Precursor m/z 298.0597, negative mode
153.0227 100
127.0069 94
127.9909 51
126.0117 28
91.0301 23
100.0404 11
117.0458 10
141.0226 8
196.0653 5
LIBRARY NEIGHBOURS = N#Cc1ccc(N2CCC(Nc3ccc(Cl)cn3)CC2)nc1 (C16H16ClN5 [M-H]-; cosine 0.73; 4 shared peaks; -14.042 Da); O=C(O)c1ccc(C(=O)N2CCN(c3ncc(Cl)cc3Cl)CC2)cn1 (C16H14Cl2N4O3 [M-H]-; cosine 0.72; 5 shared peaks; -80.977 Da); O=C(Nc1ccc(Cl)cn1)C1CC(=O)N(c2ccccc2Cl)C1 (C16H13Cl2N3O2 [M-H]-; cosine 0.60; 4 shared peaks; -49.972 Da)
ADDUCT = [M-H]-
NEUTRAL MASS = 299.0673
FORMULA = C12H14ClN3O4
FRAGMENTS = 196.0653 C9H11ClN3-, 153.0227 C7H6ClN2-, 141.0226 C6H6ClN2-, 127.9909 C5H3ClNO-, 127.0069 C5H4ClN2-, 117.0458 C7H5N2-, 100.0404 C4H6NO2-, 91.0301 C5H3N2-
SMILES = O=C(O)c1cnc(N2CCN(C(=O)CO)CC2)c(Cl)c1
INSTRUMENT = Orbitrap ID-X
COLLISION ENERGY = NCE 60
